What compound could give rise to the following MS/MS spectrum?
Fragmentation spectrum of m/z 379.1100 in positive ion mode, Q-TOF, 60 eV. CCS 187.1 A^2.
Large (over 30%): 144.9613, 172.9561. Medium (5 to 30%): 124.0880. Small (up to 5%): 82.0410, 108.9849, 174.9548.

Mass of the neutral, [M+H]+ basis: 379.1100 - 1.0073 = 378.1027 Da
Of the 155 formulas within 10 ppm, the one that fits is C18H20Cl2N4O (+3.5 ppm, RDBE 10).
Fragments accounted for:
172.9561 C7H3Cl2O+, loss of C11H18N4
144.9613 C6H3Cl2+, loss of C12H18N4O
124.0880 C6H10N3+, loss of C12H11Cl2NO
108.9849 C6H2Cl+, loss of C12H19ClN4O
The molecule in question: 1-(2,5-dichlorobenzoyl)-2-{5H,6H,7H,8H-[1,2,4]triazolo[4,3-a]pyridin-3-yl}piperidine (C18H20Cl2N4O), SMILES O=C(c1cc(Cl)ccc1Cl)N1CCCCC1c1nnc2n1CCCC2.
